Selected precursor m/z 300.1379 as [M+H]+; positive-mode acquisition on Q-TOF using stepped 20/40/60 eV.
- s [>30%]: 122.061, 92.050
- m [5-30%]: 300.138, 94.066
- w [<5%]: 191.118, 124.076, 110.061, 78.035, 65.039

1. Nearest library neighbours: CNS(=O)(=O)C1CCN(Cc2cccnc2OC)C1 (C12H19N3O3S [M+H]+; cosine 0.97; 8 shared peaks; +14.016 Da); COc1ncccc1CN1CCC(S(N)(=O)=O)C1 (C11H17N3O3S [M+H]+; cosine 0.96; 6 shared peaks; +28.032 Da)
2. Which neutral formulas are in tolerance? C13H18F5NO (-0.8 ppm), C13H21N3O3S (+0.9 ppm), C9H20F2N5O2P (-5.5 ppm), C11H18FN7S (-7.4 ppm), C9H17N9OS (+9.8 ppm); 32 CHNOPSFCl formulas within 10 ppm
3. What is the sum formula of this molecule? C13H21N3O3S
4. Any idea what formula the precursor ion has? C13H22N3O3S+
5. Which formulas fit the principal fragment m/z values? 122.061 C7H8NO+, 94.066 C6H8N+, 92.050 C6H6N+
6. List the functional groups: methoxy, tertiary amine, sulfonamide, pyridine, pyrrolidine
7. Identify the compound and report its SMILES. CCNS(=O)(=O)C1CCN(Cc2cccnc2OC)C1
